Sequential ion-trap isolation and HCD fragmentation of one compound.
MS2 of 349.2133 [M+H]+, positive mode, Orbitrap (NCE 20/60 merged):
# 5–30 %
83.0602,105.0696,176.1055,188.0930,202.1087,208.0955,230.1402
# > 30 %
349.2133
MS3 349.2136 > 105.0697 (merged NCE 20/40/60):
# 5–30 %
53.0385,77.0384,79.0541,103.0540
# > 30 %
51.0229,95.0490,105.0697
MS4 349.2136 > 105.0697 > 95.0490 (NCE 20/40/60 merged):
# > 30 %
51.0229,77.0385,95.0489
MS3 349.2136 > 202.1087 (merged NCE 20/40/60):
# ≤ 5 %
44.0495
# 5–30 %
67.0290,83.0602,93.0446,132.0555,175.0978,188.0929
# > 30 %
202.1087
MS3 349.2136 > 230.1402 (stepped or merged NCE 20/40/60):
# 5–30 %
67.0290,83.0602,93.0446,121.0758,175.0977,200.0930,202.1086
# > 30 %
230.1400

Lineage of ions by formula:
C20H25N6+ -(C12H16N6)-> C8H9+
C20H25N6+ -(C10H13N)-> C10H12N5+
C20H25N6+ -(C8H9N)-> C12H16N5+
{"formula": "C20H24N6", "smiles": "Cc1nccn1-c1cc(N2CCN(CCc3ccccc3)CC2)ncn1"}
